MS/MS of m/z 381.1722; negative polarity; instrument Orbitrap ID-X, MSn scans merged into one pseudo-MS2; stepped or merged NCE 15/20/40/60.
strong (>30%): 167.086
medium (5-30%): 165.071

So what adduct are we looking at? [M-H]-
Which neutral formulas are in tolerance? C24H22N4O (+0.3 ppm), C11H21F3N10O2 (-1.6 ppm), C18H32F2O2S2 (-4.5 ppm), C9H20F6N10 (+4.8 ppm); 41 CHNOPSFCl formulas within 5 ppm
Which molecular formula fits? C24H22N4O
What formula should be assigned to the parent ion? C24H21N4O-
Fragment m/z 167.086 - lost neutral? C11H10N4O
So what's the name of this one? 2,2-diphenyl-N-{2-[4-(pyridin-3-yl)-1H-pyrazol-1-yl]ethyl}acetamide
Canonical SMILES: O=C(NCCn1cc(-c2cccnc2)cn1)C(c1ccccc1)c1ccccc1
